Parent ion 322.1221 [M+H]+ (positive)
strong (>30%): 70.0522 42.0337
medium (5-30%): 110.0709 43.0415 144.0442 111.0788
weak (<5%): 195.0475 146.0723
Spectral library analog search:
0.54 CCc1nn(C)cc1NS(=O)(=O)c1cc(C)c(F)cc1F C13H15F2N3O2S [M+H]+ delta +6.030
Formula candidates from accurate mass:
C15H19N3O3S (+0.3 ppm), C13H13F2N7O (-0.4 ppm), C7H21ClFN7O2S (-0.5 ppm), C18H15F4N (+2.4 ppm), C12H17F6NO2 (-4.7 ppm); 27 CHNOPSFCl formulas within 5 ppm
Molecular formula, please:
C15H19N3O3S
Inferred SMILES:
Cc1n[nH]c(C)c1NS(=O)(=O)c1ccc2c(c1)CC(C)(C)O2
Which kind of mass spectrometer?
Orbitrap ID-X
Which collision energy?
NCE 60
